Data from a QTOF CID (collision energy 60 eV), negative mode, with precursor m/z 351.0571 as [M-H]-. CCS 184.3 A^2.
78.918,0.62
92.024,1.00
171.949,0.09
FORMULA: C13H17BrN6O
GROUPS: methoxy, piperidine, pyrimidine, aryl bromide
SMILES: COCc1n[nH]c(C2CCCCN2c2ncncc2Br)n1
NAME: 5-bromo-4-{2-[3-(methoxymethyl)-1H-1,2,4-triazol-5-yl]piperidin-1-yl}pyrimidine
